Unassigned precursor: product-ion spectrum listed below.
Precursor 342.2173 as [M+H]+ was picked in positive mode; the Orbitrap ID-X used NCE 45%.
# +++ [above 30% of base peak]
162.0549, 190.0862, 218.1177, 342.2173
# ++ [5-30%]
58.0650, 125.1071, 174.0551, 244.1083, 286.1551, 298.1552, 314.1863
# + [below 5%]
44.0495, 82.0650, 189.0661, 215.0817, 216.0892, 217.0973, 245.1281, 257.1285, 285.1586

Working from [M+H]+: M = 342.2173 - 1.0073 = 341.2100 Da.
Entry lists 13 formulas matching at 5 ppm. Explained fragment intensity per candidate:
C10H25F2N9O2 +0.3 ppm, 81%
C20H27N3O2 -0.9 ppm, 99%
C11H29FN7O2P -1.2 ppm, 59%
C12H29ClFN7O -1.7 ppm, 82%
C13H27N9S -2.9 ppm, 56%
Most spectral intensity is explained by C20H27N3O2; it sits at -0.9 ppm with RDBE 9.
Going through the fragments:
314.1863 C18H24N3O2+, loss of ethylene (C2H4)
298.1552 C17H20N3O2+, loss of C3H8
286.1551 C16H20N3O2+, loss of C4H8
218.1177 C13H16NO2+, loss of C7H12N2
215.0817 C12H11N2O2+, loss of C8H17N
190.0862 C11H12NO2+, loss of C9H16N2
125.1071 C7H13N2+, loss of C13H15NO2
58.0650 C3H8N+, loss of C17H20N2O2
44.0495 C2H6N+, loss of C18H22N2O2
Suggested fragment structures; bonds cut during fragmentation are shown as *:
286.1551 *Oc1cc2nccc(N3CC4CN(C)CC4C3)c2cc1O*
218.1177 *c1ccnc2cc(OCC)c(OCC)cc12
125.1071 *N1CC2CN(C)CC2C1
58.0650 *CN(C)C*
The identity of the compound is CCOc1cc2nccc(N3CC4CN(C)CC4C3)c2cc1OCC, formula C20H27N3O2.
